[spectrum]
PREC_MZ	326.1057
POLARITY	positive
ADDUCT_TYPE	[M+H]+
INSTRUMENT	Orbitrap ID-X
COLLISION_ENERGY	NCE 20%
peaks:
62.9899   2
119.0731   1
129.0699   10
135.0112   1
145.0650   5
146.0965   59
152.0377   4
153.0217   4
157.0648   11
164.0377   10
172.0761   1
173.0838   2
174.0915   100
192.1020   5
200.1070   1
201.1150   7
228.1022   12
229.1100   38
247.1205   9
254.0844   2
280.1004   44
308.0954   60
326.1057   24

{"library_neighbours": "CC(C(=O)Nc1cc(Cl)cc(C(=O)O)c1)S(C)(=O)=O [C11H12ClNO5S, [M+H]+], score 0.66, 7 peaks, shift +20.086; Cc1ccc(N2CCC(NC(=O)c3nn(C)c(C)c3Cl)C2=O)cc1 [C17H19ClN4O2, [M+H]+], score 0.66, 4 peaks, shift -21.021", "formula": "C15H19NO5S", "precursor_ion": "C15H20NO5S+", "fragments": "308.0954 C15H18NO4S+; 174.0915 C11H12NO+; 146.0965 C10H12N+", "smiles": "CC(C(=O)N1CC(C(=O)O)C(c2ccccc2)C1)S(C)(=O)=O"}
